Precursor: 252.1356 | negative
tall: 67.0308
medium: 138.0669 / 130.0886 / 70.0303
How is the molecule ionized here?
[M-H]-
Monoisotopic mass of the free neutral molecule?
253.1426
Assigned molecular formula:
C12H19N3O3
Fragment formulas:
138.0669 C6H8N3O-; 130.0886 C6H12NO2-; 70.0303 C3H4NO-; 67.0308 C3H3N2-
Which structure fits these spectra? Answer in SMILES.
CCCC(CC(=O)O)NC(=O)CCn1cccn1
Instrument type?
Bruker timsTOF Pro 2
Collision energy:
40 eV
Collision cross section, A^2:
162.1
